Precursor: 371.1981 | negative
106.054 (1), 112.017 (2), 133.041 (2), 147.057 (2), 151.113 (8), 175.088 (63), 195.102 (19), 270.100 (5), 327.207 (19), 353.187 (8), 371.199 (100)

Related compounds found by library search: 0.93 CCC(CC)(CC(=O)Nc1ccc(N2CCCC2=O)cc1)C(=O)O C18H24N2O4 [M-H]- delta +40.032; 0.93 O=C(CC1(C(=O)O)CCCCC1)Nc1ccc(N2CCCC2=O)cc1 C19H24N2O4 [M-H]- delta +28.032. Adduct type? [M-H]-. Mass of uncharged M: 372.2049. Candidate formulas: C14H28N8O2S (-0.6 ppm), C21H28N2O4 (+1.3 ppm), C20H33ClO4 (-3.7 ppm), C16H34F2N2OS2 (-7.2 ppm), C24H30ClF (+9.1 ppm); 56 CHNOPSFCl formulas within 10 ppm. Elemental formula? C21H28N2O4. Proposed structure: CC(CC(=O)O)(C(=O)Nc1ccc(N2CCCC2=O)cc1)C1CCCCC1. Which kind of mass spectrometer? Bruker timsTOF Pro 2. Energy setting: 20/40/60 eV combined. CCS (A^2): 201.4.
